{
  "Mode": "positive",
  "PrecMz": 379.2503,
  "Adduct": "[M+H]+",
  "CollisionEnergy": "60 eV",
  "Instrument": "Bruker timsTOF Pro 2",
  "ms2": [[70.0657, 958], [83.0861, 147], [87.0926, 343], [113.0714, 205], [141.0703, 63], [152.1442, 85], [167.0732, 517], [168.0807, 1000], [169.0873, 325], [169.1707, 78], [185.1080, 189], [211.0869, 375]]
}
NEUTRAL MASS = 378.2420
PRECURSOR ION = C23H31N4O+
FRAGMENTS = 168.0807 C12H10N+, 167.0732 C12H9N+, 70.0657 C4H8N+
FORMULA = C23H30N4O
SMILES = C1CN(C2CCCCC2)CC1NC(=O)NCc1cccc(-c2cccnc2)c1
